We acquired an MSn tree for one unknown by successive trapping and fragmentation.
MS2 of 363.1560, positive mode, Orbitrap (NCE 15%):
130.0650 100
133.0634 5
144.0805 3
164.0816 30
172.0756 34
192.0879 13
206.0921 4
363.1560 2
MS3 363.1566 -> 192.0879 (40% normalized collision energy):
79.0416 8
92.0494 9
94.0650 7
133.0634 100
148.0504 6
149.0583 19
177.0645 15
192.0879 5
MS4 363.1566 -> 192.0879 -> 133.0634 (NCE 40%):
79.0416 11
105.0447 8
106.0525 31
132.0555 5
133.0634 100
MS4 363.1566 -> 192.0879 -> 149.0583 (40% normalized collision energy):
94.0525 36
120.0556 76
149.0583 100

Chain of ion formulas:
C19H19N6O2+ -(C11H9NO)-> C8H10N5O+ -(CH3N2)-> C7H7N3O+
1. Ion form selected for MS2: [M+H]+
2. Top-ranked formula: C19H18N6O2
3. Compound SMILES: COc1ccc(NC(=O)CCc2c[nH]c3ccccc23)cc1-n1cnnn1
